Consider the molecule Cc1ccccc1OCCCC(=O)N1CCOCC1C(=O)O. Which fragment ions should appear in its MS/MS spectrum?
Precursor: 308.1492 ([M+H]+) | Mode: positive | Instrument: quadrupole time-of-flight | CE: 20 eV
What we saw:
200.0926   100 = C9H14NO4+
177.0919   16 = C11H13O2+
159.0815   7 = C11H11O+
132.0663   4 = C5H10NO3+
Collision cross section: 172.9
